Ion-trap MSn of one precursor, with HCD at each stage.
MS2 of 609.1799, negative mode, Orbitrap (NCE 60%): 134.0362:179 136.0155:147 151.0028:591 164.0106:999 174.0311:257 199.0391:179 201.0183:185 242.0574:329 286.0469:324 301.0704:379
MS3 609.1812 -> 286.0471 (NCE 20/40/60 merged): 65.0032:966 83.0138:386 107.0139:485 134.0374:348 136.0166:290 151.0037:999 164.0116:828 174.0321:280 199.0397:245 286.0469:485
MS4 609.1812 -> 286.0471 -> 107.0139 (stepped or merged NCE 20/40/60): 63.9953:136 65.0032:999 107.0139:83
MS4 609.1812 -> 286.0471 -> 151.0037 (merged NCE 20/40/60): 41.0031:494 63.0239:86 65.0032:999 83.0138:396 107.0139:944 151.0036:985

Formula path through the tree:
C28H33O15- -(C13H23O9)-> C15H10O6- -(C9H7O4)-> C6H3O2-
C28H33O15- -(C13H23O9)-> C15H10O6- -(C8H7O2)-> C7H3O4-
Ion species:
[M-H]-
MolecularFormula:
C28H34O15
Which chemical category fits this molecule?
Flavonoid glycosides
Which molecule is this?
hesperidin
Suggested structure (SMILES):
COc1ccc(C2CC(=O)c3c(O)cc(OC4OC(COC5OC(C)C(O)C(O)C5O)C(O)C(O)C4O)cc3O2)cc1O
